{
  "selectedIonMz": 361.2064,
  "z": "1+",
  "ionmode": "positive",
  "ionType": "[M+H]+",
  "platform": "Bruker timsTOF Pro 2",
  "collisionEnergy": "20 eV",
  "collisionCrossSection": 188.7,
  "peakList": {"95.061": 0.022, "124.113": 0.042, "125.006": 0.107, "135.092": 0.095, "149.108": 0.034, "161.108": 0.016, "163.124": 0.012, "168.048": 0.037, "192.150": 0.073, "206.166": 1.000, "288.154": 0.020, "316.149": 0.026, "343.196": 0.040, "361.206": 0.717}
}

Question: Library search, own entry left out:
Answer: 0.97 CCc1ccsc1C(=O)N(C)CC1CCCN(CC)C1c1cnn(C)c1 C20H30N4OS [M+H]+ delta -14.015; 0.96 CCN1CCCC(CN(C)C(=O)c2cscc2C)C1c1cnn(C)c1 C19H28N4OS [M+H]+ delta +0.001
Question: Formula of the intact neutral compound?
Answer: C19H28N4OS
Question: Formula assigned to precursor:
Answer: C19H29N4OS+
Question: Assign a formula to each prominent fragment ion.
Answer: 343.196 C19H27N4S+; 206.166 C12H20N3+; 192.150 C11H18N3+; 168.048 C8H10NOS+; 149.108 C9H13N2+; 135.092 C8H11N2+; 125.006 C6H5OS+; 124.113 C8H14N+
Question: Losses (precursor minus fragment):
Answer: H2O (water) to 343.196
Question: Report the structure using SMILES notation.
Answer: C1(c2cnn(C)c2)C(CN(C)C(=O)c2sccc2C)CCCN1CC
